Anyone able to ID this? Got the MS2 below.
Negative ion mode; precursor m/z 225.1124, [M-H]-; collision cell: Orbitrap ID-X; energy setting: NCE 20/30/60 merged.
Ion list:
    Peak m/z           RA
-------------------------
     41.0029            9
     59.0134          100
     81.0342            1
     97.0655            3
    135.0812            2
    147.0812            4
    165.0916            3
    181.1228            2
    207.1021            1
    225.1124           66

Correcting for [M-H]-, the parent compound comes out at 225.1124 + 1.0073 = 226.1197 Da.
5 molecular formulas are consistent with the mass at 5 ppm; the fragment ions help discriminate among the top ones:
C7H19ClN4O2 +0.1 ppm, 90%
C6H19N4O3P +0.9 ppm, 98%
C12H18O4 -3.7 ppm, 100%
Fragment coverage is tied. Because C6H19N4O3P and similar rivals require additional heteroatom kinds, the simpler C12H18O4 is chosen (-3.7 ppm; RDBE 4).
Assign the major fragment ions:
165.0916 C10H13O2-, loss of acetic acid (C2H4O2)
147.0812 C10H11O-, loss of C2H6O3
59.0134 C2H3O2-, loss of C10H14O2; acetate or sugar cross-ring ion
41.0029 C2HO-, loss of C10H16O3
Structural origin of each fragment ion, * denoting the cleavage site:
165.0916 *C1CCC(=O)C1CC=CCCO
59.0134 *CC(=O)O
Hit: 12-hydroxyjasmonic acid, C12H18O4, OCCC=CCC1C(=O)CCC1CC(=O)O
Compound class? Lineolic acids and derivatives
Literature-reported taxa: Solanum tuberosum, Solanum lycopersicum, Origanum vulgare and others
